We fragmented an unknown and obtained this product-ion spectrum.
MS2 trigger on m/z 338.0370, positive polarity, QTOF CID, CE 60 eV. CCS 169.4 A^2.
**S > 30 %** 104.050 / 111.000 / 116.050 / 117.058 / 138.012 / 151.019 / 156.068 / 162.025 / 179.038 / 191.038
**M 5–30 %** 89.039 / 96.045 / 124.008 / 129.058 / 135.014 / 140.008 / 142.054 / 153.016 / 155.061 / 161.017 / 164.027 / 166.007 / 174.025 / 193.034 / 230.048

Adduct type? [M+H]+. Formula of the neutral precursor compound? C14H12ClN3O3S. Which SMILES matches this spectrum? Cc1cc(CS(=O)(=O)c2nccn2-c2cccc(Cl)c2)no1.
